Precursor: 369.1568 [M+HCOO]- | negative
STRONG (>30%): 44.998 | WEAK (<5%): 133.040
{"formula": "C18H20N4O2", "smiles": "O=C(NCCc1ccccc1)NCCn1cc(-c2ccco2)cn1", "instrument": "Orbitrap ID-X", "collision_energy": "60% (normalized)"}
